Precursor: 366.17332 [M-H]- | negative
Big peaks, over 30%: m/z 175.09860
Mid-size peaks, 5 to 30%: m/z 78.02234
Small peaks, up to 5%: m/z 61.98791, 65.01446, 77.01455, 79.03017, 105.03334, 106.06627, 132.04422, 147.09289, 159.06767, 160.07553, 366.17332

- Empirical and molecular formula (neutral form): C20H22FN5O
- 2D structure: CC(C)c1nnc2ccc(NC(=O)NC3CC(c4cccc(F)c4)C3)cn12
- Instrument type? Orbitrap ID-X, MSn scans merged into one pseudo-MS2
- Collision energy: NCE 20/30/40/60 merged
